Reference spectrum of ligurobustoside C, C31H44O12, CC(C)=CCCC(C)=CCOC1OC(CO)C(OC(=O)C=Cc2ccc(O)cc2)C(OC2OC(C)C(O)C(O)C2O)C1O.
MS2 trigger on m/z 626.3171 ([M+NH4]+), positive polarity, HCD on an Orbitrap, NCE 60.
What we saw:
data = {
    57.0333: (2, "C3H5O+"),
    71.0489: (14, "C4H7O+"),
    81.0696: (21, "C6H9+"),
    85.0281: (14, "C4H5O2+"),
    91.0540: (5, "C7H7+"),
    95.0852: (4, "C7H11+"),
    97.0282: (4, "C5H5O2+"),
    119.0489: (18, "C8H7O+"),
    147.0439: (100, "C9H7O2+")
}
